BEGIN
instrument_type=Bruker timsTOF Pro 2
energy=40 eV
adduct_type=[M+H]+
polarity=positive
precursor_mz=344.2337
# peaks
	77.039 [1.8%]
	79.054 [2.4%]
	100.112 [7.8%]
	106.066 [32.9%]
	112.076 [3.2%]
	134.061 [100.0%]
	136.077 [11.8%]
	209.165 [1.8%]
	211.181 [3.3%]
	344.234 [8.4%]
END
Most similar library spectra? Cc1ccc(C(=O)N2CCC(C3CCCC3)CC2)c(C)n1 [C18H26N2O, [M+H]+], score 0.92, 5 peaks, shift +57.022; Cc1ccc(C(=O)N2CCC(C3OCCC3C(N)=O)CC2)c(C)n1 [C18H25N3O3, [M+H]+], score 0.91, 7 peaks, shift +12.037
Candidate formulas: C11H31FN7O2P (+1.0 ppm), C20H29N3O2 (+1.3 ppm), C17H30FN3O3 (-2.0 ppm), C17H33ClF3N (+3.1 ppm), C19H34ClNO2 (-4.0 ppm); 21 CHNOPSFCl formulas within 10 ppm
Molecular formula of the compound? C20H29N3O2
What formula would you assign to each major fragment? 211.181 C12H23N2O+; 136.077 C8H10NO+; 134.061 C8H8NO+; 112.076 C6H10NO+; 106.066 C7H8N+; 100.112 C6H14N+
SMILES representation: Cc1ccc(C(=O)N2CCC(C(=O)N3CCC(C)CC3)CC2)c(C)n1
